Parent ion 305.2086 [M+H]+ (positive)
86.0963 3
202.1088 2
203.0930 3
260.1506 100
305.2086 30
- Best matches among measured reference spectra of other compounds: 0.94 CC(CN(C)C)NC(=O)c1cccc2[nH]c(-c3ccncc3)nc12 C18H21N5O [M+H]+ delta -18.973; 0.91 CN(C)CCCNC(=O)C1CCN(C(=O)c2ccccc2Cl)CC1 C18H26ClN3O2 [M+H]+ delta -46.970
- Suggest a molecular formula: C15H24N6O
- Note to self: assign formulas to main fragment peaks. 260.1506 C13H18N5O+; 86.0963 C5H12N+
- Identify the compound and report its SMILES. Cc1nn(C)c(-n2ccnc2C)c1C(=O)NC(C)CN(C)C
- Proper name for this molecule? N-[(2S)-1-(dimethylamino)propan-2-yl]-1,3-dimethyl-5-(2-methyl-1H-imidazol-1-yl)-1H-pyrazole-4-carboxamide
- Instrument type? Orbitrap ID-X
- CE: 20% (normalized)
